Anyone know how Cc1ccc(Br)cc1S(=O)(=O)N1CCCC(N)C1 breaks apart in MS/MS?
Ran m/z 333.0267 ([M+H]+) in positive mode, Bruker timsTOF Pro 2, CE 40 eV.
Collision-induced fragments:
- 89.039;2
- 90.047;5
- 168.965;100
- 196.971;5
- 232.927;18
- 261.953;6
- 316.001;3
Ion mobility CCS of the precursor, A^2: 169.3
